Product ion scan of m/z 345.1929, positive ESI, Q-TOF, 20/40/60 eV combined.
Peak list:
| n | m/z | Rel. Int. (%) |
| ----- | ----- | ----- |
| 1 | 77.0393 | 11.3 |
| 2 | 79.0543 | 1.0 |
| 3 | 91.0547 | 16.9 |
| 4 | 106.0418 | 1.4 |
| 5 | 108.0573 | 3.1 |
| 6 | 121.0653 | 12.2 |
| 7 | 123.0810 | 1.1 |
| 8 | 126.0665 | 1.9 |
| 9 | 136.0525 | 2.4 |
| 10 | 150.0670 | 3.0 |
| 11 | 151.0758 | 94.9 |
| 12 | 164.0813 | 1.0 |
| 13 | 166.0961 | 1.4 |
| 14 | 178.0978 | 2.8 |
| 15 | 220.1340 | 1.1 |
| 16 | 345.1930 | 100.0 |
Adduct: [M+H]+
Formula: C18H24N4O3
Groups: methoxy, tertiary amine, aniline nitrogen, benzene ring, pyrrolidine, pyrimidine
Smiles: COc1cc(CN2CCC(Nc3cc(OC)ncn3)C2)cc(OC)c1
Name: N-{1-[(3,5-dimethoxyphenyl)methyl]pyrrolidin-3-yl}-6-methoxypyrimidin-4-amine
